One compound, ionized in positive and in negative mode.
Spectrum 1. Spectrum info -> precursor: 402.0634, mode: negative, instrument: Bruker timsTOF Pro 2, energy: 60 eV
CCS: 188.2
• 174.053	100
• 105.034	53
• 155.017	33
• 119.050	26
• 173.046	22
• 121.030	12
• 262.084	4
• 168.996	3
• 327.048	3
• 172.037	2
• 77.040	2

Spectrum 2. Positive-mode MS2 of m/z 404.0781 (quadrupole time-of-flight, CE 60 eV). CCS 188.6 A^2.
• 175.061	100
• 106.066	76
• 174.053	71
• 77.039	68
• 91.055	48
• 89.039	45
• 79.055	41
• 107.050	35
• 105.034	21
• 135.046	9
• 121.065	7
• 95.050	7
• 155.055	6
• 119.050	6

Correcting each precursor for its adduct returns 403.0707 from 402.0634 as [M-H]-; 403.0708 from 404.0781 as [M+H]+.
1. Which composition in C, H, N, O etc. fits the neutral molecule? C17H16F3NO5S
2. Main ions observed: from the [M+H]+ precursor, 174.053 C8H7F3N+; 121.065 C8H9O+; 105.034 C7H5O+; 91.055 C7H7+; 79.055 C6H7+
3. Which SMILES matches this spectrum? COc1ccc(CC(=O)O)cc1S(=O)(=O)Nc1ccc(C)c(C(F)(F)F)c1
